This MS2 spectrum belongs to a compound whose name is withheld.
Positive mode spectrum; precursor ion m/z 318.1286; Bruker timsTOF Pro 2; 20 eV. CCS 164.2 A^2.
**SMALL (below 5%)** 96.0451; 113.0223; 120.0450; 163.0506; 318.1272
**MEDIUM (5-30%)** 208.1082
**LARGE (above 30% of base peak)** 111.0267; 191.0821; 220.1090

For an [M+H]+ ion, the uncharged species has mass 318.1286 - 1.0073 = 317.1213 Da.
49 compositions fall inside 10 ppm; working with C16H19N3O2S (+4.8 ppm; RDBE 9).
Major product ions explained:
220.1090 C11H14N3O2+, loss of C5H6S
208.1082 C10H14N3O2+, loss of C6H6S
191.0821 C10H11N2O2+, loss of C6H9NS
111.0267 C6H7S+, loss of C10H13N3O2
96.0451 C5H6NO+, loss of C11H14N2OS
Annotation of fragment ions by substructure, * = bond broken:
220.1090 *CNC(=O)N1CCC(Oc2cccnc2)C1
208.1082 *NC(=O)N1CCC(Oc2cccnc2)C1
191.0821 *C(=O)N1CCC(Oc2cccnc2)C1
111.0267 *Cc1ccc(C)s1
It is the C16H19N3O2S compound drawn as Cc1ccc(CNC(=O)N2CCC(Oc3cccnc3)C2)s1.
